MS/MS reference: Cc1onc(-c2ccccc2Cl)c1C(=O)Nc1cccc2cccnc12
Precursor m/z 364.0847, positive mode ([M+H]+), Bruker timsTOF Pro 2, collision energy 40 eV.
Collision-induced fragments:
[150.0111,13] <C8H5ClN+>
[178.0060,100] <C9H5ClNO+>
[304.0646,14] <C18H11ClN3+>
CCS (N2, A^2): 179.0
